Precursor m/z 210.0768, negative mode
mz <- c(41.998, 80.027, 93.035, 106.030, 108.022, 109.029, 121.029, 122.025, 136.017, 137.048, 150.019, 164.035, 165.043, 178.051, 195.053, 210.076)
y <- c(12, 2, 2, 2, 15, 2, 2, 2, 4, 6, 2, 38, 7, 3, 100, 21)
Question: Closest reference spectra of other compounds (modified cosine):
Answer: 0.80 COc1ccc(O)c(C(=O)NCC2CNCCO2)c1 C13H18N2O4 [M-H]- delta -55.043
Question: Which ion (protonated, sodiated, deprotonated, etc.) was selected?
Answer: [M-H]-
Question: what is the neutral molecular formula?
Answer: C10H13NO4
Question: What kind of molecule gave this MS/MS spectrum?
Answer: Benzenoids / Phenols
Question: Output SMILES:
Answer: c1(C(=O)NCCO)ccc(O)c(OC)c1
Question: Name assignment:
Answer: Bryonamide B
Question: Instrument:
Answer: Orbitrap ID-X, MSn scans merged into one pseudo-MS2
Question: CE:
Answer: merged NCE 20/30/40/60
